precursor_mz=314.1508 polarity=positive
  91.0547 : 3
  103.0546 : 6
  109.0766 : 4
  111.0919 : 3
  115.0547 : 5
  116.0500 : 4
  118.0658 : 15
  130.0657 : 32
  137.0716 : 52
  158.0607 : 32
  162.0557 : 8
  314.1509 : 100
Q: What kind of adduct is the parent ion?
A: [M+H]+
Q: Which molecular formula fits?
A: C17H19N3O3
Q: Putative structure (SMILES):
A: Cc1nn(C)c(C)c1C(=O)N1CC(CC(=O)O)c2ccccc21
Q: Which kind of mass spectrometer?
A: Bruker timsTOF Pro 2
Q: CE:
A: 20/40/60 eV combined
Q: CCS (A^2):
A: 174.5
